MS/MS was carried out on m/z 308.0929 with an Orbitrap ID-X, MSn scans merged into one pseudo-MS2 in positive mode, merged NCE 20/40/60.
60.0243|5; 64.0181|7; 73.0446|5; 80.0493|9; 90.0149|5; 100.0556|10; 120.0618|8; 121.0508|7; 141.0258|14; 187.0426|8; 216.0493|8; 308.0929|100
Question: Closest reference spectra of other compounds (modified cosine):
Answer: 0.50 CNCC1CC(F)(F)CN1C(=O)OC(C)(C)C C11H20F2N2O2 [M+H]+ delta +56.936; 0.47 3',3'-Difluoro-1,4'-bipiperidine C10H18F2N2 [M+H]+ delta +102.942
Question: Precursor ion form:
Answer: [M+H]+
Question: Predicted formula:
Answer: C11H10F5N5
Question: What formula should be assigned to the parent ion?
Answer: C11H11F5N5+
Question: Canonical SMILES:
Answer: FC1(F)CCN(c2ccc3nnc(C(F)(F)F)n3n2)CC1
Question: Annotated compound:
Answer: 4,4-difluoro-1-[3-(trifluoromethyl)-[1,2,4]triazolo[4,3-b]pyridazin-6-yl]piperidine
